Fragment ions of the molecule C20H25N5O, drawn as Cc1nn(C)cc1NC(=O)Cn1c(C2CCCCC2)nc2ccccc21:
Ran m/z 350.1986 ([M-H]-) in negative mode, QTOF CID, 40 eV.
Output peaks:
131.062|0.15 C8H7N2-
170.085|0.06 C11H10N2-
197.109|0.50 C13H13N2-
198.116|1.00 C13H14N2-
199.124|0.72 C13H15N2-
211.124|0.11 C14H15N2-
213.140|0.14 C14H17N2-
239.119|0.12 C15H15N2O-
